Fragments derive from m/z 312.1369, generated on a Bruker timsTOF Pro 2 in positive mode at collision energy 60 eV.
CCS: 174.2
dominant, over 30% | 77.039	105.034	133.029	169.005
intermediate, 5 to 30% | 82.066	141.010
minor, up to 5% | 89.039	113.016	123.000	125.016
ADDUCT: [M+H]+
FORMULA: C16H22ClNO3
FRAGMENTS: 133.029 C8H5O2+, 105.034 C7H5O+, 77.039 C6H5+
SMILES: CCOC1(C)CCN(Cc2cccc(C(=O)O)c2Cl)CC1
